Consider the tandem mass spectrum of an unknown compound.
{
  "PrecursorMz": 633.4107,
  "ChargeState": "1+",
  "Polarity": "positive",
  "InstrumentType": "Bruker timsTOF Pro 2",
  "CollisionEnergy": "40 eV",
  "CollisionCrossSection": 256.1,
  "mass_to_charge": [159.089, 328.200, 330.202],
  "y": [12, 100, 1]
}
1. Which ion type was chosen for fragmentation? [2M+Na]+
2. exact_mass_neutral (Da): 305.2103
3. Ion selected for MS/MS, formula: C34H54N6NaO4+
4. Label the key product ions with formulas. 328.200 C17H27N3NaO2+, 159.089 C8H12N2Na+
5. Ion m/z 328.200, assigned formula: C17H27N3NaO2+
6. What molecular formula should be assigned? C17H27N3O2
7. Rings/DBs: 6
8. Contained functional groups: urea, pyridine
9. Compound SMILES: CCOC1CC(NC(=O)N(C)C(C)c2ccccn2)C1(C)C
